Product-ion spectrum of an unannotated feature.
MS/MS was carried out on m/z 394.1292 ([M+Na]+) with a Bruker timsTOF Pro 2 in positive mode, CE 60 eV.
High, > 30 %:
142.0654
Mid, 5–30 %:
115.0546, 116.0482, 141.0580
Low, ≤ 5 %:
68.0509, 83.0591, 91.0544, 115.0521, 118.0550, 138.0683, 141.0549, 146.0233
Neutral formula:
C18H21N5O2S
Compound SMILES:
CCc1nc2n(n1)CCCC2NS(=O)(=O)Cc1cccc2cccnc12
Name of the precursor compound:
N-{2-ethyl-5H,6H,7H,8H-[1,2,4]triazolo[1,5-a]pyridin-8-yl}-1-(quinolin-8-yl)methanesulfonamide
